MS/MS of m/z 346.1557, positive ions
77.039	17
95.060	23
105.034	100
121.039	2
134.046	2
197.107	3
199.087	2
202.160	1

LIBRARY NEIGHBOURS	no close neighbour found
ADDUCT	[M+H]+
CANDIDATE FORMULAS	C21H19N3O2 (+2.0 ppm), C15H21F2N3O4 (-4.6 ppm), C10H25ClFN7OS (-8.6 ppm); 60 CHNOPSFCl formulas within 10 ppm
FORMULA	C21H19N3O2
SMILES	N(C(=O)c1ccccc1)C(Cc1ccccc1)C(=O)Nc1cccnc1
NAME	3-phenyl-2-(phenylformamido)-N-(pyridin-3-yl)propanamide
INSTRUMENT	Bruker timsTOF Pro 2
COLLISION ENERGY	40 eV
CCS	190.1
